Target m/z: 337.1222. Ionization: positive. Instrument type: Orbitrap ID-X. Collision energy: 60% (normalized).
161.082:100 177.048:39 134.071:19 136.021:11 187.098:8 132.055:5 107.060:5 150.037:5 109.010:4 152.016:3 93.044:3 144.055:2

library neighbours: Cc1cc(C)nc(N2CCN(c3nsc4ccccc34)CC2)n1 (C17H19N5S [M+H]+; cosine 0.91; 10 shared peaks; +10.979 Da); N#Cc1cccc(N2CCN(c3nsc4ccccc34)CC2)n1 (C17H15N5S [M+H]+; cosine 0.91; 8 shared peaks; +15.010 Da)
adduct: [M+H]+
neutral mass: 336.1157
formula: C17H16N6S
precursor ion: C17H17N6S+
fragments: 177.048 C9H9N2S+, 161.082 C8H9N4+, 136.021 C7H6NS+
smiles: c1ccc2c(N3CCN(c4nccn5nccc45)CC3)nsc2c1
